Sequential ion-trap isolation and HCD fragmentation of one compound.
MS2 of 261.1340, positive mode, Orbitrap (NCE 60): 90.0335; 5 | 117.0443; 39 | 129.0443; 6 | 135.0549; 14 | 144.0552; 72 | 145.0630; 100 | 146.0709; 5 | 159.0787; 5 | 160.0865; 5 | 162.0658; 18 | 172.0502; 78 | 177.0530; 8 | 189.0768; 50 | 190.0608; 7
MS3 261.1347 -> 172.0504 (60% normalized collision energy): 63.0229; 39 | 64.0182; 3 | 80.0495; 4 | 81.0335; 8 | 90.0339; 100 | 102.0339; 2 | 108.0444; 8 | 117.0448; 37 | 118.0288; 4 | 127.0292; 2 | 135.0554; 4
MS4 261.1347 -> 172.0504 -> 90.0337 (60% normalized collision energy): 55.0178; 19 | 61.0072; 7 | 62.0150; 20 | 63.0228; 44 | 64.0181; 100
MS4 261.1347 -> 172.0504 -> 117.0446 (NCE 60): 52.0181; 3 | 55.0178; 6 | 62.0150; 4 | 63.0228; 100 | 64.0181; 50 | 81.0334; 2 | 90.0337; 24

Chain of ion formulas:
C13H17N4O2+ -(C4H11NO)-> C9H6N3O+ -(C2HNO)-> C7H5N2+
Which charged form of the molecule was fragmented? [M+H]+
Determine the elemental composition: C13H16N4O2
Elucidated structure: CCC(CO)NC(=O)c1ccc2c(N)ncnc2c1
